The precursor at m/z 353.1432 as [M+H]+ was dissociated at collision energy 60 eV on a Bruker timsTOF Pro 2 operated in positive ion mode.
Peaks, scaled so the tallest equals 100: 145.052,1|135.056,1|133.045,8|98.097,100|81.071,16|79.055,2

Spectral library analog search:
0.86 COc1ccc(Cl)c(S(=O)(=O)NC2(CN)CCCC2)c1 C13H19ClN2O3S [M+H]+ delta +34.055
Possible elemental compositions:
C11H21F5N4OS (+0.9 ppm), C18H22ClFN2O2 (+1.5 ppm), C11H24N6O3S2 (+2.3 ppm), C10H23ClF2N4O5 (+9.7 ppm); 78 CHNOPSFCl formulas within 10 ppm
Which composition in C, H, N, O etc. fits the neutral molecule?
C18H22ClFN2O2
Precursor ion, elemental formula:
C18H23ClFN2O2+
What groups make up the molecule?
amide, benzene ring, aryl fluoride, aryl chloride
Proposed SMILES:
c1(F)cc(C2CC2NC(=O)C(CC2CCC2)NC(C)=O)ccc1Cl
Name:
(2R)-N-[(1R,2S)-2-(4-chloro-3-fluorophenyl)cyclopropyl]-3-cyclobutyl-2-acetamidopropanamide
